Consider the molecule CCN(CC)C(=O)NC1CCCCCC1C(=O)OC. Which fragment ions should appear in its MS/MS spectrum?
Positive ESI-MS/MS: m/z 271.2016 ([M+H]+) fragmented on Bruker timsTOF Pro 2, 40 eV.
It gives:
m/z 72.045 (I 0.369) <C3H6NO+>
m/z 74.097 (I 0.040) <C4H12N+>
m/z 95.086 (I 0.375) <C7H11+>
m/z 100.076 (I 1.000) <C5H10NO+>
m/z 123.081 (I 0.184) <C8H11O+>
CCS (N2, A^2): 162.2
